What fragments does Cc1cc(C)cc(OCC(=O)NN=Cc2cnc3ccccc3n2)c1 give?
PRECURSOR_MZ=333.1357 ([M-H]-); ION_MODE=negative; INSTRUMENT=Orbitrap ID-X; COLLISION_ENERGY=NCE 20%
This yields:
dominant [30-100%]: 333.1346
intermediate [5-30%]: 121.0652 / 178.0863 / 211.0614 / 275.1291
minor [0-5%]: 168.0559
